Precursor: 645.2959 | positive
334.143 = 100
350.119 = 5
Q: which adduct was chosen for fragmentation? [2M+Na]+
Elemental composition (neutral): C16H22FNO4
Which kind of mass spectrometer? Bruker timsTOF Pro 2
Which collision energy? 40 eV
Collision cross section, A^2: 232.8
